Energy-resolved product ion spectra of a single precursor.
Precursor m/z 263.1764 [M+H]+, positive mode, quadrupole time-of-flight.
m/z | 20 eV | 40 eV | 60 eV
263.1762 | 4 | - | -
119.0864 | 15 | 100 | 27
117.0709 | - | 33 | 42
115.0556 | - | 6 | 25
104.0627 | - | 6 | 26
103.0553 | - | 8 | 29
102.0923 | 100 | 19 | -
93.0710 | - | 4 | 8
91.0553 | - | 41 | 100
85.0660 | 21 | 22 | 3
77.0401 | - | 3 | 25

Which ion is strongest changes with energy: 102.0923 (C5H12NO+) at the low end, 91.0553 (C7H7+) at the high end.
1. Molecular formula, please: C15H22N2O2
2. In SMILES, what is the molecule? CCc1ccccc1CNC(=O)NC1CCOCC1
